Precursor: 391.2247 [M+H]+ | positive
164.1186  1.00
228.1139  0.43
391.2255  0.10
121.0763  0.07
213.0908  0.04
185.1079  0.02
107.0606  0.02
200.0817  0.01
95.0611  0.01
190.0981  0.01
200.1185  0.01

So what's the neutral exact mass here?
390.2168
Formulas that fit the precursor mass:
C22H26N6O (+1.6 ppm), C13H33Cl2FN8 (-3.9 ppm), C21H33F3OS (-7.7 ppm); 64 CHNOPSFCl formulas within 10 ppm
Which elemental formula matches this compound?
C22H26N6O
What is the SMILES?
c1cc(N2CCN(C(=O)Nc3cnn(-c4cccc(C)c4)c3CC)CC2)ccn1
Instrument:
Bruker timsTOF Pro 2
Collision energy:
40 eV
CCS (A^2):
201.2
